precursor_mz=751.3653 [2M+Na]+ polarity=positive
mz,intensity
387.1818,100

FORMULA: C21H24N4O2
INSTRUMENT: Bruker timsTOF Pro 2
COLLISION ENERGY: 60 eV
CCS: 285.8
